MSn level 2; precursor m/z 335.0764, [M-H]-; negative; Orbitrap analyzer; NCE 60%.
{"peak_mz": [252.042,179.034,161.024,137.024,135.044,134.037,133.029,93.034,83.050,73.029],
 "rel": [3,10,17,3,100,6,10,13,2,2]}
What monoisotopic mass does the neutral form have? 336.0845
MS2 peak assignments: 252.042 C15H8O4-; 179.034 C9H7O4-; 161.024 C9H5O3-; 137.024 C7H5O3-; 135.044 C8H7O2-; 134.037 C8H6O2-; 133.029 C8H5O2-; 93.034 C6H5O-
Empirical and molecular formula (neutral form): C16H16O8
Unsaturation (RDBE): 9
Which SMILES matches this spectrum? c1(O)ccc(C=CC(=O)OC2CC(C(=O)O)=CC(O)C2O)cc1O
Which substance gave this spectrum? 5-O-Caffeoylshikimic acid
Which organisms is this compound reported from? Sarcandra glabra, Pteridium aquilinum, Equisetum bogotense, Equisetum arvense and others
